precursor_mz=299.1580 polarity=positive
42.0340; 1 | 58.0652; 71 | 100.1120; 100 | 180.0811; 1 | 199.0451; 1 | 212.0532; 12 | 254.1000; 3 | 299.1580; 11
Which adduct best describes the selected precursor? [M+H]+
Monoisotopic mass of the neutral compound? 298.1504
Candidate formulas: C18H22N2S (+1.2 ppm), C14H25ClF2O2 (-1.3 ppm), C8H23N6O4P (-3.7 ppm); 14 CHNOPSFCl formulas within 5 ppm
Anyone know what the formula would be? C18H22N2S
Label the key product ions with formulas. 212.0532 C13H10NS+, 100.1120 C6H14N+, 58.0652 C3H8N+
Interpret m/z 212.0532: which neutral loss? C5H13N
Compound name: trimeprazine
Structure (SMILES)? CC(CN(C)C)CN1c2ccccc2Sc2ccccc21
MS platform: Orbitrap ID-X
CE: NCE 30%
